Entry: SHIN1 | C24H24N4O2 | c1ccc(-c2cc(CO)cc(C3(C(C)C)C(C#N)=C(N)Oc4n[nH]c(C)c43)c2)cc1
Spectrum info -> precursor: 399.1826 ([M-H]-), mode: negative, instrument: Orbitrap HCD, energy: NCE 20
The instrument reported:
intense (30-100%):
399.181 [C24H23N4O2-]
moderate (5-30%):
65.014 [C3HN2-], 355.119 [C21H15N4O2-], 356.126 [C21H16N4O2-]
